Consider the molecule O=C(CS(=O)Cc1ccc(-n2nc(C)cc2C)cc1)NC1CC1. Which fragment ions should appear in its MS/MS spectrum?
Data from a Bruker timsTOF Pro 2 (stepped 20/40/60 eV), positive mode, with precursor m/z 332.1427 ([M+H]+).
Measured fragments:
- Strong: 185.108 [C12H13N2+]
- Medium: 144.081; 169.087; 168.081 [C12H10N+]; 117.071; 130.066; 143.074; 171.092 [C11H11N2+]
- Weak: 154.066 [C11H8N+]; 80.050 [C5H6N+]; 115.055; 142.073
